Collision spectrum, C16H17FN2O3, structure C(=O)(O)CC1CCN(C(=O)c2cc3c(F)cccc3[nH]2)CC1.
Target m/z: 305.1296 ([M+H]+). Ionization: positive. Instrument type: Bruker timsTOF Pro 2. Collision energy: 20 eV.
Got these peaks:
intense (> 30 %): 144.103 152.072 162.036 170.082 305.130
moderate (5–30 %): 82.067 124.076 126.092 128.072
faint (≤ 5 %): 81.071 85.066 127.076 287.120
Collision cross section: 173.4
